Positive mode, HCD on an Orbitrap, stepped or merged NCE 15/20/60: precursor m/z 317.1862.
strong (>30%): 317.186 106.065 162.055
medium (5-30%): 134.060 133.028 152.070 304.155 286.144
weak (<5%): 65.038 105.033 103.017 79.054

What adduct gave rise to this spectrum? [M+H]+. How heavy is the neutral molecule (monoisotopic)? 316.1787. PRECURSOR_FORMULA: C18H25N2O3+. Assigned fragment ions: 286.144 C17H20NO3+; 162.055 C9H8NO2+; 152.070 C8H10NO2+; 134.060 C8H8NO+; 133.028 C8H5O2+; 106.065 C7H8N+; 105.033 C7H5O+; 65.038 C5H5+. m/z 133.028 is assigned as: C8H5O2+. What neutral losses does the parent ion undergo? CH5N (methylamine) to 286.144. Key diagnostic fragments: 105.033 = benzoyl. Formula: C18H24N2O3. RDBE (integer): 8. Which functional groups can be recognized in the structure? amide; benzene ring; pyrrolidine. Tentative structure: CNC(=O)c1cccc(C(=O)N2CCC(C3CCOCC3)C2)c1.
